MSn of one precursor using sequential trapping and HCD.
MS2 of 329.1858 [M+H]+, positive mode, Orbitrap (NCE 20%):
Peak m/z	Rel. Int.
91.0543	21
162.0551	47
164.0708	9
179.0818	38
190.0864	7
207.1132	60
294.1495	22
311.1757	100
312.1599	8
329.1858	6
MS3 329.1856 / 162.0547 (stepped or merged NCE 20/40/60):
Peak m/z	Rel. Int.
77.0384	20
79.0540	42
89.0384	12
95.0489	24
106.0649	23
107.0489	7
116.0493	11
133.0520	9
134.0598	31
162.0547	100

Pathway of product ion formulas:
C19H25N2O3+, minus C10H17NO gives C9H8NO2+
1. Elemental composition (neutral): C19H24N2O3
2. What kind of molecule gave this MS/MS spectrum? Benzenoids > Benzene and substituted derivatives > Benzoic acids and derivatives
3. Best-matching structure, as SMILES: CC(CCc1ccccc1)NCC(O)c1ccc(O)c(C(N)=O)c1
4. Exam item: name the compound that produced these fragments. labetalol
